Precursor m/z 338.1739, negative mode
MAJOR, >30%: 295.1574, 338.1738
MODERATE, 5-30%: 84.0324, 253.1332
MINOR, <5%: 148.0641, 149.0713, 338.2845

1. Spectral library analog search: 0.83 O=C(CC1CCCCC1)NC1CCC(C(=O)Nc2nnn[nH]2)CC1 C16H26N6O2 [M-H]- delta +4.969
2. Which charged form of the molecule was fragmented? [M-H]-
3. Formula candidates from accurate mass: C19H24F3NO (+0.5 ppm), C17H21N7O (+1.2 ppm), C16H25F4NO2 (-2.8 ppm), C10H26N7O4P (+8.2 ppm); 33 CHNOPSFCl formulas within 10 ppm
4. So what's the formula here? C17H21N7O
5. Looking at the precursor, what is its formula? C17H20N7O-
6. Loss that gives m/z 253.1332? CH3N5
7. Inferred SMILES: Cc1ccc(Cn2nc(C)c(CCC(=O)Nc3nnn[nH]3)c2C)cc1
8. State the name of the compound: 3-{3,5-dimethyl-1-[(4-methylphenyl)methyl]-1H-pyrazol-4-yl}-N-(1H-1,2,3,4-tetrazol-5-yl)propanamide
9. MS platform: Bruker timsTOF Pro 2
10. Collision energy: 20/40/60 eV combined
11. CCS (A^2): 183.3
